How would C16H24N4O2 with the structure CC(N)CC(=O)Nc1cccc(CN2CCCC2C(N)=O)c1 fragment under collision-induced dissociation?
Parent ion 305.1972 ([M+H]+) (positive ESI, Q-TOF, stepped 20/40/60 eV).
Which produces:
Large [> 30 %]	106.066 [C7H8N+], 148.077 [C9H10NO+], 260.176 [C15H22N3O+], 305.198 [C16H25N4O2+]
Medium [5–30 %]	174.092 [C11H12NO+], 191.119 [C11H15N2O+], 217.134 [C13H17N2O+], 262.156 [C14H20N3O2+]
CCS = 172.5
